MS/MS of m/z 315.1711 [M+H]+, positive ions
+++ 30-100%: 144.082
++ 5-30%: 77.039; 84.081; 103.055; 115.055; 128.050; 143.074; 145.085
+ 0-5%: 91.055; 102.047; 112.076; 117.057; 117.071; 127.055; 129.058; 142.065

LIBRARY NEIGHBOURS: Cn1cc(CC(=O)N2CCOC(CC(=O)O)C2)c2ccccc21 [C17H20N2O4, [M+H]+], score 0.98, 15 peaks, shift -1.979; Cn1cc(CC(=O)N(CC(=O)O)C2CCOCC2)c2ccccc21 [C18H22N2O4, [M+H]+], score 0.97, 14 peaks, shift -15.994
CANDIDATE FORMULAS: C18H22N2O3 (+2.5 ppm), C16H24F2N2S (+3.2 ppm), C17H27ClO3 (-3.3 ppm), C12H24F2N2O5 (-4.8 ppm), C15H26N2O3S (-8.2 ppm); 35 CHNOPSFCl formulas within 10 ppm
FORMULA: C18H22N2O3
FRAGMENTS: 144.082 C10H10N+, 143.074 C10H9N+, 128.050 C9H6N+
SMILES: Cn1cc(CCC(=O)N2CCCC(C(=O)O)C2)c2ccccc21
INSTRUMENT: Bruker timsTOF Pro 2
COLLISION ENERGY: 60 eV
CCS: 172.9
